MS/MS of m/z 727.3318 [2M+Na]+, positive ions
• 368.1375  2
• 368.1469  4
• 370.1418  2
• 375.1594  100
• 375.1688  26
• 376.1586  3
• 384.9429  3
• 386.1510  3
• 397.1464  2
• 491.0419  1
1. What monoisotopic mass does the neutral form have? 352.1711
2. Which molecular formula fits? C17H22F2N4O2
3. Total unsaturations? 8
4. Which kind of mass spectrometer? Bruker timsTOF Pro 2
5. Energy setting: 40 eV
6. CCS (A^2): 252.1
